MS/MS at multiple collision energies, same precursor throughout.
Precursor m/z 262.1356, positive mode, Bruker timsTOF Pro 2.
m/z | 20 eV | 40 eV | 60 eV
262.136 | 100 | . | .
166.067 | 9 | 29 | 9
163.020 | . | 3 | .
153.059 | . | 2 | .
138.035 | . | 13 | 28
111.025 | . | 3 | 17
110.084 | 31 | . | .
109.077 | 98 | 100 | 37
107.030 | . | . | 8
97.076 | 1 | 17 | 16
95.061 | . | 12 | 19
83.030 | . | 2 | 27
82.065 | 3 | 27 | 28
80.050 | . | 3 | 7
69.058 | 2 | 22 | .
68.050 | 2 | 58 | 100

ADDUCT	[M+H]+
FRAGMENTS	166.067 C9H9FNO+, 138.035 C7H5FNO+, 111.025 C6H4FO+, 110.084 C6H10N2+, 97.076 C5H9N2+, 95.061 C5H7N2+, 83.030 C5H4F+
FORMULA	C14H16FN3O
SMILES	Cc1nn(C)cc1CN1CCOc2cc(F)ccc21
